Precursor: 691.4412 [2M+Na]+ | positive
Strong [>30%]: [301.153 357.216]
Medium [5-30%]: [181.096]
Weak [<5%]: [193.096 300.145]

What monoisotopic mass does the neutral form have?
334.2256
Molecular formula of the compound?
C19H30N2O3
Functional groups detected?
urea; benzene ring
Which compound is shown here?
1-{[2-(tert-butoxy)-4-methylphenyl]methyl}-3-methyl-3-[(oxolan-3-yl)methyl]urea
Annotated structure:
Cc1ccc(CNC(=O)N(C)CC2CCOC2)c(OC(C)(C)C)c1
Instrument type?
Bruker timsTOF Pro 2
Energy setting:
60 eV
Collision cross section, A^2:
262.8
